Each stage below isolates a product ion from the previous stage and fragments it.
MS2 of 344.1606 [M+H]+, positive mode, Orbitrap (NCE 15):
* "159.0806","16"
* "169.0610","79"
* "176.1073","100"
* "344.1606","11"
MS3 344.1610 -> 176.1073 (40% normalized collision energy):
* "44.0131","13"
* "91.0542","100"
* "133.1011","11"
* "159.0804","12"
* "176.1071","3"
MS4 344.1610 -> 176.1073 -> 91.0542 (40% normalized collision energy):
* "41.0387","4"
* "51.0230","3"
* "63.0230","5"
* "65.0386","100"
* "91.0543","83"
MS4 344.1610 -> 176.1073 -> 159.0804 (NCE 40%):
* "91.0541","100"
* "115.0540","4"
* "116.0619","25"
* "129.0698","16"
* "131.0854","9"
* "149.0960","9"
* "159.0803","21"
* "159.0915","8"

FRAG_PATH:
C18H22N3O4+ -(C7H8N2O3)-> C11H14NO+ -(C4H7NO)-> C7H7+
C18H22N3O4+ -(C7H8N2O3)-> C11H14NO+ -(H3N)-> C11H11O+
{"formula": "C18H21N3O4", "smiles": "O=C(NCc1cn(CCO)c(=O)[nH]c1=O)c1ccc2c(c1)CCCC2"}
